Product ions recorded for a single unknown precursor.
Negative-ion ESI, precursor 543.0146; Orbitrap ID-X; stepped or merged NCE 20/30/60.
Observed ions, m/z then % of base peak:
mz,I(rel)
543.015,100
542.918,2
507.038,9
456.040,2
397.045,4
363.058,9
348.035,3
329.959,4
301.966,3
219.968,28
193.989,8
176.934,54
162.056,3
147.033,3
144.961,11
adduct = [M-H]-
neutral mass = 544.0238
fragments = 219.968 C7HF3NO2S-, 176.934 C6H3Cl2S-, 144.961 C6H3Cl2-
formula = C23H17Cl2F3N2O4S
smiles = COc1cc2c(cc1OC)CN(C(=O)c1c(Sc3c(Cl)cccc3Cl)cc(C(F)(F)F)[nH]c1=O)C2
